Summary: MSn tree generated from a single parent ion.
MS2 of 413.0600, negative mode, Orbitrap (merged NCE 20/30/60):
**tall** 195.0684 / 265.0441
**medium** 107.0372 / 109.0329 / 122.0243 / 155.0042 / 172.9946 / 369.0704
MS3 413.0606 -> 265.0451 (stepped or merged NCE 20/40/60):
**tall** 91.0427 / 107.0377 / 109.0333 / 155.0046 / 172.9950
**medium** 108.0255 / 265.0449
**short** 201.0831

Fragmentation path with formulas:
C20H14FN2O5S- -(C8H4O3)-> C12H10FN2O2S-
1. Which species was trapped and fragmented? [M-H]-
2. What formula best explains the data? C20H15FN2O5S
3. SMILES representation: O=C(O)c1ccccc1C(=O)Nc1ccc(S(=O)(=O)Nc2ccc(F)cc2)cc1
